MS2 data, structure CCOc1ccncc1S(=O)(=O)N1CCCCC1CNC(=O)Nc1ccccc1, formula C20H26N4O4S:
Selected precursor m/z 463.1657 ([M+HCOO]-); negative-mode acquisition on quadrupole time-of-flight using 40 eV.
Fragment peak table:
92.0498/32
173.0022/2
186.0224/3
252.0813/100
253.0761/15
270.0918/90
281.0956/5
296.0702/28
298.1223/42
324.1012/24
389.1271/11
417.1602/4
